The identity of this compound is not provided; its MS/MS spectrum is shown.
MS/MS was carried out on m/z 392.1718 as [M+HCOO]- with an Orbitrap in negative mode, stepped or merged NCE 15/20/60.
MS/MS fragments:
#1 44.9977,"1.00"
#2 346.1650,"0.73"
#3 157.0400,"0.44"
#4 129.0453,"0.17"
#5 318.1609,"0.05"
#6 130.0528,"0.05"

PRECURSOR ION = C21H22N5O3-
NEUTRAL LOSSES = CH2O2 (formic acid from the adduct) to 346.1650
FORMULA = C20H21N5O
GROUPS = amide, benzene ring
SMILES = c12ccccc1C(CC)N(C(=O)Cc1ccc(-n3cnnn3)cc1)CC2
